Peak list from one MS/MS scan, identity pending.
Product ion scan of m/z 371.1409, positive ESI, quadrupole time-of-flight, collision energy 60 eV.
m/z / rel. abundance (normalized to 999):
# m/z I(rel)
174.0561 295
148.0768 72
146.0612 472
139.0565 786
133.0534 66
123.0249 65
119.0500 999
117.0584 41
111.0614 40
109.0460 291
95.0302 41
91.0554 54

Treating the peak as [M+H]+ leaves a neutral of 371.1409 - 1.0073 = 370.1336 Da.
105 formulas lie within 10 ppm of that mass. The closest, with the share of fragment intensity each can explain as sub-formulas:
C13H19FN8O2S +0.1 ppm, 100%
C15H22F4N2O2S -0.5 ppm, 100%
C17H20F2N2O5 -1.1 ppm, 100%
C20H19FN2O4 +2.0 ppm, 100%
C10H17F3N8O4 +3.1 ppm, 100%
Fragments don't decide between C20H19FN2O4 and C17H20F2N2O5 here. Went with C20H19FN2O4 (+2.0 ppm, RDBE 12).
Which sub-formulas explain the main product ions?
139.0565 C8H8FO+, loss of C12H12N2O3
111.0614 C7H8F+, loss of C13H12N2O4
109.0460 C7H6F+, loss of C13H14N2O4; fluorobenzyl
95.0302 C6H4F+, loss of C14H16N2O4
Structural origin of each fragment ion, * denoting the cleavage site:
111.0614 *C(*)c1ccc(F)cc1
109.0460 *C(*)c1ccc(F)cc1
95.0302 *c1ccc(F)cc1
Hence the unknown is COC(=O)CC(NC(=O)c1cc2ccc(OC)cc2[nH]1)c1ccc(F)cc1, corresponding to C20H19FN2O4.
